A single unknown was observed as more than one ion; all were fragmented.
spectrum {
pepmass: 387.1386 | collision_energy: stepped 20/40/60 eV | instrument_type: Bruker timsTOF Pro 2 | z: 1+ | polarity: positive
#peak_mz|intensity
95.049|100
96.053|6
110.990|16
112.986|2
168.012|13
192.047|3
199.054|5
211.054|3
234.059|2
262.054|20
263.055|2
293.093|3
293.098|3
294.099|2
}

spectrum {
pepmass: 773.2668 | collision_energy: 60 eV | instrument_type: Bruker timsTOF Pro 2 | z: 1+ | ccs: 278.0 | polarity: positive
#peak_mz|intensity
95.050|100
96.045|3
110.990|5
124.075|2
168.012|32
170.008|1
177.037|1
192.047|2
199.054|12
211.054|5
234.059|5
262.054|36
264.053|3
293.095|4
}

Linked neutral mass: 386.1313 from 387.1386 as [M+H]+; 386.1298 from 773.2668 as [2M+H]+
Question: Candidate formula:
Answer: C20H22N2O4S
Question: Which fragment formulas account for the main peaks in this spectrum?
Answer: from the [M+H]+ precursor, 262.054 C13H12NO3S+; 211.054 C9H11N2O2S+; 168.012 C7H6NO2S+; 110.990 C5H3OS+; 95.049 C6H7O+
Question: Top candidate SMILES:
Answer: Cc1ccc(CN(C)C(=O)c2ccc(C(=O)N(C)Cc3ccc(C)o3)s2)o1
